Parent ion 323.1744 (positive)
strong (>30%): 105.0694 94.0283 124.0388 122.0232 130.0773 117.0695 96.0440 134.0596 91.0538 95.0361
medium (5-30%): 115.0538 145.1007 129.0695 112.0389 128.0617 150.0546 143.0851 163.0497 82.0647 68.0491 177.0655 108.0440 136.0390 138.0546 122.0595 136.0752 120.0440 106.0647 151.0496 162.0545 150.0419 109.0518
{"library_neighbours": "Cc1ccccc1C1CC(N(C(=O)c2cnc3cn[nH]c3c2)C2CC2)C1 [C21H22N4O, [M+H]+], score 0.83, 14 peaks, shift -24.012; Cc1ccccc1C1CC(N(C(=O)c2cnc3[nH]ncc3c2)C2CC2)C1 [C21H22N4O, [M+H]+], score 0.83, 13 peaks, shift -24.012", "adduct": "[M+H]+", "formula": "C20H22N2O2", "rdbe": "11", "smiles": "Cc1ccccc1C1CC(N(C(=O)c2cncc(O)c2)C2CC2)C1", "instrument": "Orbitrap ID-X", "collision_energy": "60% (normalized)"}
